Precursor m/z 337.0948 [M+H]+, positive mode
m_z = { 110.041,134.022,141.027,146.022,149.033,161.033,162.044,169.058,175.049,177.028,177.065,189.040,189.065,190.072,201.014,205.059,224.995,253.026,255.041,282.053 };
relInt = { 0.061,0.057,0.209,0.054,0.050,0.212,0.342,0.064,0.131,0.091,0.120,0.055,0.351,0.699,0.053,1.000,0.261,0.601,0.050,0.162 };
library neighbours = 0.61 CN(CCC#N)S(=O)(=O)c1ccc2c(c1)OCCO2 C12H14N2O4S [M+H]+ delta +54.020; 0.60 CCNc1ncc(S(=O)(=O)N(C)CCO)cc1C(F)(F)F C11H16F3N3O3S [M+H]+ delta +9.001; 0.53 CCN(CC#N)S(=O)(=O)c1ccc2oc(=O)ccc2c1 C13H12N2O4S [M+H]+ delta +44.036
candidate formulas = C12H15F3N4O2S (+2.2 ppm), C12H18FN2O6P (-3.4 ppm), C11H21N4O2PS2 (+9.4 ppm); 99 CHNOPSFCl formulas within 10 ppm
formula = C12H15F3N4O2S
fragments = 282.053 C9H11F3N3O2S+, 255.041 C8H10F3N2O2S+, 253.026 C8H8F3N2O2S+, 224.995 C6H4F3N2O2S+, 175.049 C7H6F3N2+, 161.033 C6H4F3N2+, 146.022 C6H3F3N+
smiles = O=S(=O)(NCC(C)C#N)c1cnc(NCC)c(C(F)(F)F)c1
instrument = Bruker timsTOF Pro 2
collision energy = 40 eV
ccs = 168.9
